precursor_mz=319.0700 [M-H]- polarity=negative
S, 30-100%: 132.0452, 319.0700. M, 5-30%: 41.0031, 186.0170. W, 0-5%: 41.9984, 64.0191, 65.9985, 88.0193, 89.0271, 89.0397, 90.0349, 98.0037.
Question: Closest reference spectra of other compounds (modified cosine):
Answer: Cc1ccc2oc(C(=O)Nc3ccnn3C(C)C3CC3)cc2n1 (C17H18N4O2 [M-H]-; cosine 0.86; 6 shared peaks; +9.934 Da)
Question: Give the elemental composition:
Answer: C16H11F3N2O2
Question: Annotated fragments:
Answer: 186.0170 C8H3F3NO-, 132.0452 C8H6NO-, 90.0349 C6H4N-
Question: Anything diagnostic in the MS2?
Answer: 41.9984 = cyanate
Question: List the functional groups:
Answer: amide; benzene ring; pyridine; furan; trifluoromethyl
Question: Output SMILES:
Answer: Cc1ccc2oc(C(=O)Nc3ccc(C(F)(F)F)cc3)cc2n1
Question: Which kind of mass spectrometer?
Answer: Orbitrap ID-X, MSn scans merged into one pseudo-MS2
Question: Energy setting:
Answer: merged NCE 20/40/45/60
